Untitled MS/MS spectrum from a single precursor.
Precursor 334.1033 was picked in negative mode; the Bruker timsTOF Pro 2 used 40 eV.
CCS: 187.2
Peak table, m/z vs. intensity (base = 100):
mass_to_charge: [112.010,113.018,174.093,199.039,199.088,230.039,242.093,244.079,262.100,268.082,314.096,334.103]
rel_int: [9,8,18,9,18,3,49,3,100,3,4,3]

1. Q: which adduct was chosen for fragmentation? [M-H]-
2. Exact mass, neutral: 335.1104
3. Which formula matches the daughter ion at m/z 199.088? C12H11N2O-
4. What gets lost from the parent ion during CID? FH (hydrogen fluoride) to 314.096
5. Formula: C16H18FN3O2S
6. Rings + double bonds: 9
7. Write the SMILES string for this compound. Cc1csc(NC(=O)c2ccc(NC(=O)CC(C)C)c(F)c2)n1
8. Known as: 3-fluoro-N-(4-methyl-1,3-thiazol-2-yl)-4-(3-methylbutanamido)benzamide
